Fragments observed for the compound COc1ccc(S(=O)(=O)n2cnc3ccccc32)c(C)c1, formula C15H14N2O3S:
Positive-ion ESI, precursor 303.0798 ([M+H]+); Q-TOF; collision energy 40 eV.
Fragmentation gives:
77.039 19 C6H5+
91.054 54 C7H7+
106.041 8 C7H6O+
121.065 100 C8H9O+
137.060 22
Ion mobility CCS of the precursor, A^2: 163.6
